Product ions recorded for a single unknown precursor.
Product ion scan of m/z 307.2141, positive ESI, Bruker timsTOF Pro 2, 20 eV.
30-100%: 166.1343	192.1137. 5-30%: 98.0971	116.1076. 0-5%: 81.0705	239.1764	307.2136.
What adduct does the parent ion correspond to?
[M+H]+
Formula:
C16H26N4O2
Deduced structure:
COC1CCC(NC(=O)NC2CCCCC2n2cccn2)C1
Can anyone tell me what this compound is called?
3-(3-methoxycyclopentyl)-1-[2-(1H-pyrazol-1-yl)cyclohexyl]urea
